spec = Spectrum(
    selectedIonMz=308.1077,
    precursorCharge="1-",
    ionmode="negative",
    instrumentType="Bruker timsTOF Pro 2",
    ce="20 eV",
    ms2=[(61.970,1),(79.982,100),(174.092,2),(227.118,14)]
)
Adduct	[M-H]-
Formula	C14H19N3O3S
Precursor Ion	C14H18N3O3S-
Smiles	NS(=O)(=O)N(Cc1ccc(C(=O)NC2CC2)cc1)C1CC1
Name	N-cyclopropyl-4-{[cyclopropyl(sulfamoyl)amino]methyl}benzamide
